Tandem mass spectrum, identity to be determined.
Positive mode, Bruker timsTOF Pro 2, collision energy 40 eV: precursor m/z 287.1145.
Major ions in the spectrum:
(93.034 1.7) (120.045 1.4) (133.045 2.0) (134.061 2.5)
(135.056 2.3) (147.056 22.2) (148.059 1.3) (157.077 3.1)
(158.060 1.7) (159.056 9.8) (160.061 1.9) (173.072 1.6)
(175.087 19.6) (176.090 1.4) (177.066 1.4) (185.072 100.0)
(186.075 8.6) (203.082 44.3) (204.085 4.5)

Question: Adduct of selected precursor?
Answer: [M+H]+
Question: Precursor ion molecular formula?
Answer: C14H15N4O3+
Question: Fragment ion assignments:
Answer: 203.082 C11H11N2O2+, 185.072 C11H9N2O+, 147.056 C8H7N2O+
Question: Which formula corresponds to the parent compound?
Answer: C14H14N4O3
Question: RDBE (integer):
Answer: 10
Question: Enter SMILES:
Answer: Cc1noc(C2CC(O)CN2c2nc3ccccc3o2)n1
